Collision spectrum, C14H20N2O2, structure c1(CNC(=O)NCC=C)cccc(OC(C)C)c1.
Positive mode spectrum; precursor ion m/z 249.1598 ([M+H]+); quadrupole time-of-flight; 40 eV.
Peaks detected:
77.0389 21 C6H5+
79.0545 9 C6H7+
107.0496 100 C7H7O+
149.0967 3 C10H13O+
Ion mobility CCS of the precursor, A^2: 161.9
